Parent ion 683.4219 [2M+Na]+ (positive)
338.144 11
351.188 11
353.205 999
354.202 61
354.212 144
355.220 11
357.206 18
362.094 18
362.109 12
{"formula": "C17H26N6O", "instrument": "Bruker timsTOF Pro 2", "collision_energy": "20 eV", "ccs": "260.4"}
